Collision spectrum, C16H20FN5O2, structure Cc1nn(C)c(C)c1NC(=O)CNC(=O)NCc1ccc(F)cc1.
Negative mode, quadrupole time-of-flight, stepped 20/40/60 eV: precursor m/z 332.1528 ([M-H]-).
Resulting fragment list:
big peaks, over 30%: 181.1094. mid-size peaks, 5 to 30%: 136.0512 / 207.0573. small peaks, up to 5%: 124.0879.
Ion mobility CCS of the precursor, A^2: 180.3
